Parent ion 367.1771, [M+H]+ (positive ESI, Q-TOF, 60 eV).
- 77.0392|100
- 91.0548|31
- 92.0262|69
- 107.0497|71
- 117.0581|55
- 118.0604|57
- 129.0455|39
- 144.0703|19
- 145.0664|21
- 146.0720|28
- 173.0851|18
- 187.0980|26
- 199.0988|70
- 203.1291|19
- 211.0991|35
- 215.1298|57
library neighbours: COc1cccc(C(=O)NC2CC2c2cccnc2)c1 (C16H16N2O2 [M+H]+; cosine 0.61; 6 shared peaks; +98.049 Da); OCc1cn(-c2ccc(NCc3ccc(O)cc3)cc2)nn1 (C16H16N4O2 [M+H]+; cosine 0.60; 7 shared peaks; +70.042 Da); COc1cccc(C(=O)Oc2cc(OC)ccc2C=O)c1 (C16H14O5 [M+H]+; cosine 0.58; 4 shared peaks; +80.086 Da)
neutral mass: 366.1692
formula: C20H22N4O3
fragments: 199.0988 C11H11N4+, 107.0497 C7H7O+, 77.0392 C6H5+
diagnostic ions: 77.0392 = phenyl
smiles: COc1cccc(OCC(=O)Nc2ccccc2-c2nc(C(C)C)n[nH]2)c1
name: 2-(3-methoxyphenoxy)-N-{2-[3-(propan-2-yl)-1H-1,2,4-triazol-5-yl]phenyl}acetamide
